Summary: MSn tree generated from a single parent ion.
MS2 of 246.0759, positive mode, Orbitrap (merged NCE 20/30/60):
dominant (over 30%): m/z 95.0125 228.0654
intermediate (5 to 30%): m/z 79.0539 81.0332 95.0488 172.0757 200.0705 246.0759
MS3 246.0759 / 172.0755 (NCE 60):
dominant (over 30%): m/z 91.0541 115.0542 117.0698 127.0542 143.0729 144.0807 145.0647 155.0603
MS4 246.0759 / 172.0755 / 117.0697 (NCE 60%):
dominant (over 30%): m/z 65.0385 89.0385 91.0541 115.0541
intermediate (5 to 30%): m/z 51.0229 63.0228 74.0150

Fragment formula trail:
C13H12NO4+, minus C2H2O3 gives C11H10NO+, minus C2HNO gives C9H9+
- Selected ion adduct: [M+H]+
- What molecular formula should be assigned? C13H11NO4
- Resolved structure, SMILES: Cc1ccc(C(=O)O)cc1NC(=O)c1ccco1
